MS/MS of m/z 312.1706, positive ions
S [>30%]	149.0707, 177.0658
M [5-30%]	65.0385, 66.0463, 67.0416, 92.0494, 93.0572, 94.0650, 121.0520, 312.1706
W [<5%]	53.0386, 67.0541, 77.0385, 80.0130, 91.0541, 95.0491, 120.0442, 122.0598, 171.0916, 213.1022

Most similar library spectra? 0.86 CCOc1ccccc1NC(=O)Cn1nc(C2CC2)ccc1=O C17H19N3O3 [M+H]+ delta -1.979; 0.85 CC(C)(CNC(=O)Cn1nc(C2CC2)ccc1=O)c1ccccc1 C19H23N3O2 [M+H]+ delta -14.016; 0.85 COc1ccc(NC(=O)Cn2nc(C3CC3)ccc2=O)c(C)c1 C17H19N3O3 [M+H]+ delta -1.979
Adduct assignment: [M+H]+
Top-ranked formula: C18H21N3O2
Assign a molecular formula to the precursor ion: C18H22N3O2+
Proposed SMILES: C(CCNC(=O)Cn1nc(C2CC2)ccc1=O)c1ccccc1
Which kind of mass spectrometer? Orbitrap ID-X, MSn scans merged into one pseudo-MS2
Energy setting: merged NCE 15/20/40/60
